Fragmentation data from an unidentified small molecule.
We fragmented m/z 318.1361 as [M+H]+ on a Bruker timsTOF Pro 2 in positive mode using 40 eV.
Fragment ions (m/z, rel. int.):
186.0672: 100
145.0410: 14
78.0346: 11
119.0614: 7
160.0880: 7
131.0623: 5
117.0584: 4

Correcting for [M+H]+, the parent compound comes out at 318.1361 - 1.0073 = 317.1288 Da.
Accurate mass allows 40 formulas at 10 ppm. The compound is C18H15N5O (+3.7 ppm, 14 rings plus double bonds).
Working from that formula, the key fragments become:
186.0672 C10H8N3O+, loss of C8H8N2
160.0880 C9H10N3+, loss of C9H6N2O
145.0410 C8H5N2O+, loss of C10H11N3
131.0623 C8H7N2+, loss of C10H9N3O
119.0614 C7H7N2+, loss of C11H9N3O
117.0584 C8H7N+, loss of C10H9N4O
78.0346 C5H4N+, loss of C13H12N4O
Conclusion: N-(3-cyano-2-methylphenyl)-5-methyl-1-(pyridin-2-yl)-1H-pyrazole-4-carboxamide, C18H15N5O, Cc1c(C#N)cccc1NC(=O)c1cnn(-c2ccccn2)c1C.
